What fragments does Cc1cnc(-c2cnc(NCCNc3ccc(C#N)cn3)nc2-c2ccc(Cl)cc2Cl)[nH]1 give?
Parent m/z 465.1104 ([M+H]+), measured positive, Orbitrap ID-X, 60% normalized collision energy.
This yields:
119.0603 -- 0.137 [C7H7N2+]
120.0556 -- 0.031 [C6H6N3+]
121.0396 -- 0.043
144.0556 -- 0.025 [C8H6N3+]
146.0713 -- 1.000 [C8H8N3+]
242.0484 -- 0.036
257.0595 -- 0.044
269.0593 -- 0.063 [C14H10ClN4+]
283.0753 -- 0.071 [C15H12ClN4+]
284.0708 -- 0.204
310.0867 -- 0.130
320.0477 -- 0.025 [C14H12Cl2N5+]
